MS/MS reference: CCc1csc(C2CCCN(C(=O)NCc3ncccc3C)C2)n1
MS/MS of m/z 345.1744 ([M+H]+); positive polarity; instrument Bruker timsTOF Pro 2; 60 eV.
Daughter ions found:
m/z = 77.0389 y = 10
m/z = 78.0341 y = 2
m/z = 79.0545 y = 15
m/z = 106.0655 y = 100
m/z = 126.0375 y = 11
m/z = 127.0446 y = 7
m/z = 128.0531 y = 3
m/z = 140.0533 y = 6
m/z = 149.0715 y = 6
m/z = 153.0609 y = 2
m/z = 154.0686 y = 3
m/z = 168.0847 y = 21
Collision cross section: 177.4
